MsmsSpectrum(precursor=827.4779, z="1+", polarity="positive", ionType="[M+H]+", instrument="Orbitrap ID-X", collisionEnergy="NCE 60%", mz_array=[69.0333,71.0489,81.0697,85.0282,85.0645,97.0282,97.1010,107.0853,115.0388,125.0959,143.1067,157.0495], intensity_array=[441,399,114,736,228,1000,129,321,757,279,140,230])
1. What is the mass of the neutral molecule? 826.4715
2. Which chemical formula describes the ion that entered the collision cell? C43H71O15+
3. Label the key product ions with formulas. 115.0388 C5H7O3+, 97.0282 C5H5O2+, 85.0282 C4H5O2+, 71.0489 C4H7O+, 69.0333 C4H5O+
4. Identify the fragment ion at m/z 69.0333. C4H5O+
5. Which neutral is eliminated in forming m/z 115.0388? C38H64O12
6. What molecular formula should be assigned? C43H70O15
7. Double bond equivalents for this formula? 9
8. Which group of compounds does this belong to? Steroids and steroid derivatives / Steroidal glycosides
9. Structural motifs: ester, alcohol, glycoside, steroid-type tetracycle
10. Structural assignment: CC(=O)OC1C(OC2CCC34CC35CCC3(C)C(C6(C)CCC(C(C)(C)O)O6)C(O)CC3(C)C5CC(OC3OC(CO)C(O)C(O)C3O)C4C2(C)C)OCC(O)C1O
11. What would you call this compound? Astragaloside II
12. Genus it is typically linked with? Astragalus
